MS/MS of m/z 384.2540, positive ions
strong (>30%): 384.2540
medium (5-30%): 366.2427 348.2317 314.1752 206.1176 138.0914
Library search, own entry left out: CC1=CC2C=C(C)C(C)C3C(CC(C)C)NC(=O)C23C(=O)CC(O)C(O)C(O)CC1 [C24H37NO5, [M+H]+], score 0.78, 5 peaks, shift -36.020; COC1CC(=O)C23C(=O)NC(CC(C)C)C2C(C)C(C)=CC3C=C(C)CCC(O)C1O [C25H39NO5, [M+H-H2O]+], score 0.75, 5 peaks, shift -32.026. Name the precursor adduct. [M+H-H2O]+. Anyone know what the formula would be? C24H35NO4. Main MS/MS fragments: 366.2427 C24H32NO2+, 314.1752 C19H24NO3+, 206.1176 C12H16NO2+. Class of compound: Alkaloids and derivatives > Cytochalasans > Aspochalasins. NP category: Alkaloids / Pseudoalkaloids / Cytochalasan alkaloids. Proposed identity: Aspochalasin D. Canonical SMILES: C(C)(C)CC1NC(=O)C23C(=O)C=CC(O)C(O)CCC(C)=CC2C=C(C)C(C)C13. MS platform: Orbitrap ID-X. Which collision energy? NCE 20.
